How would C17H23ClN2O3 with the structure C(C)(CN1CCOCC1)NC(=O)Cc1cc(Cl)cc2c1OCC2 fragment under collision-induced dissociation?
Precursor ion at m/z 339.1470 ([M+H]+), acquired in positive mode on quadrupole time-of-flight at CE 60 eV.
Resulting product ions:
strong (>30%): 139.0312 [C8H8Cl+] 167.0259 [C9H8ClO+]
medium (5-30%): 103.0547 [C8H7+] 132.0575
weak (<5%): 77.0393 [C6H5+] 128.1073 [C7H14NO+]
CCS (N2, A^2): 177.1
